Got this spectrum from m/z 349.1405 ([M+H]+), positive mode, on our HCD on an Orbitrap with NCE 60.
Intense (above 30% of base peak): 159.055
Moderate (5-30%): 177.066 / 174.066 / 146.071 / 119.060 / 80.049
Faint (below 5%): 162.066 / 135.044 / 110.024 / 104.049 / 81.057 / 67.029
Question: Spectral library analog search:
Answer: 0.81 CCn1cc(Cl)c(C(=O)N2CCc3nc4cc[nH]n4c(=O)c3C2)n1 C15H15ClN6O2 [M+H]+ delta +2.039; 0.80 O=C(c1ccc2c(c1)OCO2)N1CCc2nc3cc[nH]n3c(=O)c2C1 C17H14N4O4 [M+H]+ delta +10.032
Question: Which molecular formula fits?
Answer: C18H16N6O2
Question: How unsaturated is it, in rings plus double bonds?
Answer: 14
Question: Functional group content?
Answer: amide, benzene ring, pyrazole, pyrimidine
Question: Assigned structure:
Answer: [nH]1ccc2nc3c(c(=O)n12)CN(C(=O)c1nn(C)c2ccccc12)CC3
Question: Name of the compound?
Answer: 7-[(1-methyl-1H-indazol-3-yl)carbonyl]-5,6,7,8-tetrahydropyrazolo[1,5-a]pyrido[4,3-d]pyrimidin-9(1H)-one
